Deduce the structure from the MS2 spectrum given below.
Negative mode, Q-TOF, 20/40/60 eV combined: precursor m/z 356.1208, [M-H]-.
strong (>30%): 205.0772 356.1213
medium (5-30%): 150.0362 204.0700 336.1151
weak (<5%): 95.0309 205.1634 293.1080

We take [M-H]-, so the intact neutral weighs 356.1208 + 1.0073 = 357.1281 Da.
Elemental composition C22H16FN3O (+0.9 ppm, RDBE 16), picked from 76 formulas within 10 ppm.
Main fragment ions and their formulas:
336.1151 C22H14N3O-, loss of hydrogen fluoride (FH)
205.0772 C14H9N2-, loss of C8H6FNO
150.0362 C8H5FNO-, loss of C14H10N2
Structural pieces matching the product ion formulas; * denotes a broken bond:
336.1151 *c1ccccc1CNC(=O)c1cc(-c2ccncc2)nc2ccccc12
205.0772 *c1cc(-c2ccncc2)nc2ccccc12
150.0362 *C(=O)NCc1ccccc1F
These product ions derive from O=C(NCc1ccccc1F)c1cc(-c2ccncc2)nc2ccccc12, molecular formula C22H16FN3O.
